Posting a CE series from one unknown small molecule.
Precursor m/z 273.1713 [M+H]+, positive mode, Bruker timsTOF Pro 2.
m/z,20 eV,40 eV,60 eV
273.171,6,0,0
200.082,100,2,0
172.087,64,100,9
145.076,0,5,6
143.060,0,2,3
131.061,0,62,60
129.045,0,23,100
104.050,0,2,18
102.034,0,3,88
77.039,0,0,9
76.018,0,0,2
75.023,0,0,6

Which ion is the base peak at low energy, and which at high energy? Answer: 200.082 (C11H10N3O+) and 129.045 (C8H5N2+), respectively.
FRAGMENTS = 200.082 C11H10N3O+; 172.087 C10H10N3+; 131.061 C8H7N2+; 129.045 C8H5N2+
FORMULA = C15H20N4O
SMILES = c12ccccc1nc(N(C)CC(=O)NC(C)(C)C)cn2
